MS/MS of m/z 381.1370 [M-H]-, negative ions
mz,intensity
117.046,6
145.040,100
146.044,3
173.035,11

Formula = C20H19FN4O3
Precursor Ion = C20H18FN4O3-
Smiles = O=C(Cn1c(=O)[nH]c2ccccc21)N1CCN(C(=O)c2cccc(F)c2)CC1
Instrument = Bruker timsTOF Pro 2
Collision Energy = 40 eV
Ccs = 187.3
